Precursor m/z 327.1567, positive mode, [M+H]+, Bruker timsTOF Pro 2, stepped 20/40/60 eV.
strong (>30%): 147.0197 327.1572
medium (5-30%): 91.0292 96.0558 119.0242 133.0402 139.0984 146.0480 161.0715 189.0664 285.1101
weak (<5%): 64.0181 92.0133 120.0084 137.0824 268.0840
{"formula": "C16H18N6O2", "smiles": "c1nc2onc(CCC)c2cc1C(=O)N1CCn2c(C)nnc2C1"}
